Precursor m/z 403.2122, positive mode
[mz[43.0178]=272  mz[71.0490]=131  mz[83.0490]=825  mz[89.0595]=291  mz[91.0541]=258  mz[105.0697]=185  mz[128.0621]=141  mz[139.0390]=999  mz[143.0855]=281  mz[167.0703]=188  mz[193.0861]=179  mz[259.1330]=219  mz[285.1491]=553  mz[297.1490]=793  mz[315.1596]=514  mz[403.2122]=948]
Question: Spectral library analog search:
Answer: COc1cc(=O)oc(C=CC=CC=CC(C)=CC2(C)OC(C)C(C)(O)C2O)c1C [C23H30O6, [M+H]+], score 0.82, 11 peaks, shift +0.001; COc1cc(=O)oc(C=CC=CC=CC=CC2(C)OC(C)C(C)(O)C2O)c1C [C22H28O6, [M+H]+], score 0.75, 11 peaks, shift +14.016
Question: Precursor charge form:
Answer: [M+H]+
Question: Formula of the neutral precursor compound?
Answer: C23H30O6
Question: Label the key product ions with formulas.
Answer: 297.1490 C19H21O3+; 139.0390 C7H7O3+; 83.0490 C5H7O+
Question: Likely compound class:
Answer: Organoheterocyclic compounds > Pyrans > Pyranones and derivatives
Question: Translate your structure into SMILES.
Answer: C(=CC=CC=CC(C)=CC1(C)OC(C)C(C)(O)C1O)c1cc(OC)c(C)c(=O)o1
Question: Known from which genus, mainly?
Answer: Aspergillus
Question: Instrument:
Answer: Orbitrap ID-X
Question: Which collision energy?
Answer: NCE 20/30/60 merged
